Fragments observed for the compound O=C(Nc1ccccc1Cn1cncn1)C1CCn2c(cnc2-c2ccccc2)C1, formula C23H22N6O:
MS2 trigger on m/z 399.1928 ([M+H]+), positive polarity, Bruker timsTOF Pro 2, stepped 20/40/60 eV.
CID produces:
mz            Height (%)
94.0657       4
104.0501      4
106.0656      4
157.0766      12
170.0891      2
180.0813      2
182.0607      7
182.0934      2
195.0926      3
197.1079      49
209.1083      3
210.0931      11
225.1032      7
330.1607      48
399.1937      100
